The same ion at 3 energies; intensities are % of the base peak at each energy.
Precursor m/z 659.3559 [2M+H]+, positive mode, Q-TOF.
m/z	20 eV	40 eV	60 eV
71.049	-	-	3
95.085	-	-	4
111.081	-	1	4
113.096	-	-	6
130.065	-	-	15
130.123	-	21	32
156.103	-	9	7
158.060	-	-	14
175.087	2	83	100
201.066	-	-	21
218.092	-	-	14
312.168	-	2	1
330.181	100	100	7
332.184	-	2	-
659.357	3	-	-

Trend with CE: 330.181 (C18H24N3O3+) dominant early, 175.087 (C10H11N2O+) dominant late.
fragments: 330.181 C18H24N3O3+; 218.092 C11H12N3O2+; 201.066 C11H9N2O2+; 175.087 C10H11N2O+; 158.060 C10H8NO+; 130.123 C7H16NO+; 130.065 C9H8N+
formula: C18H23N3O3
smiles: C1(CCNC(=O)NCc2cc(=O)[nH]c3ccccc23)CCCCO1
